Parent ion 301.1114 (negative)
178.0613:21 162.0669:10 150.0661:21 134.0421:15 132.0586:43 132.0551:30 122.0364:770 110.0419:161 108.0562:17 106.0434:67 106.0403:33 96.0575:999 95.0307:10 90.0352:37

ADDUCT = [M-H]-
NEUTRAL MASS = 302.1179
FORMULA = C15H15FN4O2
FRAGMENTS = 122.0364 C5H4N3O-, 110.0419 C6H5FN-, 106.0403 C5H4N3-, 90.0352 C6H4N-
SMILES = Cc1cc(NC(=O)C2CC(=O)N(c3ccc(F)cc3)C2)[nH]n1
INSTRUMENT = Bruker timsTOF Pro 2
COLLISION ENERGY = 60 eV
CCS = 174.3
